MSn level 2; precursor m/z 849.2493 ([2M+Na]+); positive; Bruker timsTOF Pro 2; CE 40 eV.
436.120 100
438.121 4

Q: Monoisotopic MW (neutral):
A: 413.1297
Q: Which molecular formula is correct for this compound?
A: C22H23NO5S
Q: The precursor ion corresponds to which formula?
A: C44H46N2NaO10S2+
Q: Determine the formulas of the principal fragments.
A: 436.120 C22H23NNaO5S+
Q: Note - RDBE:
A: 12
